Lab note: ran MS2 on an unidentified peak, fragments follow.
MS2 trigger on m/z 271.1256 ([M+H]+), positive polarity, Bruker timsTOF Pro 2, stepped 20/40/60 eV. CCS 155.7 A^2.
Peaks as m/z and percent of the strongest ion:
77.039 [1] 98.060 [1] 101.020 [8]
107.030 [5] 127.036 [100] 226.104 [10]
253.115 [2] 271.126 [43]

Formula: C13H16F2N2O2
Smiles: NC(=O)C1(O)CCCN(Cc2ccc(F)cc2F)C1
